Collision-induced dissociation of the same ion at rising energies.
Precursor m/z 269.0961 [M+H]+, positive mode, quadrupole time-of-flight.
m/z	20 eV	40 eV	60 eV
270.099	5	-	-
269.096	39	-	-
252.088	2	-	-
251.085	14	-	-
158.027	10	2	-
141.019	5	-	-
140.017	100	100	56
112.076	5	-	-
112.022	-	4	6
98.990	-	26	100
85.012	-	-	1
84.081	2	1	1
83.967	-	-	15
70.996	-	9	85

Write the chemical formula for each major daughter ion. 251.085 C12H15N2O2S+; 140.017 C6H6NOS+. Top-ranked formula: C12H16N2O3S. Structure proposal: Cc1nc(C(=O)N2CCCC(C(=O)O)C2)c(C)s1.
